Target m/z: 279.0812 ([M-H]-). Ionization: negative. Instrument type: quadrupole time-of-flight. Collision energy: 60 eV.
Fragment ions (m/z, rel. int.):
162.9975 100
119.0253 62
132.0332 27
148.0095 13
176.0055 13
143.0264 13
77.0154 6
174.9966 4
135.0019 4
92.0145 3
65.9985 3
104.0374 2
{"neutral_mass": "280.0882", "fragments": "176.0055 C8H4N2OS-; 174.9966 C8H3N2OS-; 162.9975 C7H3N2OS-; 143.0264 C8H3N2O-; 135.0019 C6H3N2S-; 132.0332 C7H4N2O-", "formula": "C13H16N2O3S", "groups": "ester; thioether; benzene ring; imidazole", "smiles": "CCOC(=O)CSc1nc2ccc(OCC)cc2[nH]1", "name": "ethyl 2-[(6-ethoxy-1H-1,3-benzodiazol-2-yl)sulfanyl]acetate"}
